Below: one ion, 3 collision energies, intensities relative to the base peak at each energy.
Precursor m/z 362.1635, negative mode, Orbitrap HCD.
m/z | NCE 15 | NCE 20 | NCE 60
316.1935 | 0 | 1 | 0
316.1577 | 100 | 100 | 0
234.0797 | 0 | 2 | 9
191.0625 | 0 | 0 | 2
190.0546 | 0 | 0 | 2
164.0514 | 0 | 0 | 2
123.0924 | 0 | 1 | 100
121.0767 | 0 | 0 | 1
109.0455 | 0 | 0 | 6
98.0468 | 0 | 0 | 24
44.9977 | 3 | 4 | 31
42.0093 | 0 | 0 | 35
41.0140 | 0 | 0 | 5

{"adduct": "[M+HCOO]-", "fragments": "316.1577 C16H19FN5O-; 98.0468 C2H4N5-", "formula": "C16H20FN5O", "smiles": "O=C(Cc1ccc(F)cc1)NCc1nnnn1C1CCCCC1"}
